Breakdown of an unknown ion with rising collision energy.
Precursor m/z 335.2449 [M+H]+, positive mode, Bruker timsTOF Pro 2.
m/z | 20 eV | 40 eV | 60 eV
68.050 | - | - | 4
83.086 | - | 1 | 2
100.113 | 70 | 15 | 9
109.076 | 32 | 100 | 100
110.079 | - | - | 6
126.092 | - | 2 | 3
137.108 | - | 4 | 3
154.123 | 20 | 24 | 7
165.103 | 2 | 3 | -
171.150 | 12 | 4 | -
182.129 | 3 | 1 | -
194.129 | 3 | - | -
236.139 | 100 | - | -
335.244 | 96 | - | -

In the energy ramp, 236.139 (C12H18N3O2+) starts as the base peak and 109.076 (C6H9N2+) ends as it.
1. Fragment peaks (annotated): 236.139 C12H18N3O2+; 171.150 C9H19N2O+; 154.123 C9H16NO+; 109.076 C6H9N2+; 100.113 C6H14N+
2. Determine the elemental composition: C18H30N4O2
3. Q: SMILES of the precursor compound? Cc1n[nH]c(C)c1CC(C)C(=O)NCCC(=O)N1CCCCC1C
